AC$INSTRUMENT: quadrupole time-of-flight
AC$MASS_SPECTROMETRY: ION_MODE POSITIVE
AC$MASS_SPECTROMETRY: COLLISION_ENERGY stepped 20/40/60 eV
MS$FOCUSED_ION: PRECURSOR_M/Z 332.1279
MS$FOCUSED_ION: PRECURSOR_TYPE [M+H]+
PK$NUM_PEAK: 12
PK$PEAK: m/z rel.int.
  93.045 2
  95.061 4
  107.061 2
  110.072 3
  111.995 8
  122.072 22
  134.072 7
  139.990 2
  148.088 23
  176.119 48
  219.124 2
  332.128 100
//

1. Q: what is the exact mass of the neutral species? 331.1200
2. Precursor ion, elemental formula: C16H19ClN5O+
3. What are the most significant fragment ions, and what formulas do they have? 176.119 C10H14N3+; 148.088 C8H10N3+; 122.072 C6H8N3+
4. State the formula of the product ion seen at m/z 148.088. C8H10N3+
5. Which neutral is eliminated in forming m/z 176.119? C6H5ClN2O
6. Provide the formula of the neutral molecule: C16H18ClN5O
7. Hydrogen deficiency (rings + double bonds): 10
8. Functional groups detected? amide, aniline nitrogen, pyridine, piperidine, aryl chloride
9. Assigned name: 5-chloro-N-[1-(6-methylpyridazin-3-yl)piperidin-3-yl]pyridine-2-carboxamide
10. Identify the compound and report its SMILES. Cc1ccc(N2CCCC(NC(=O)c3ccc(Cl)cn3)C2)nn1
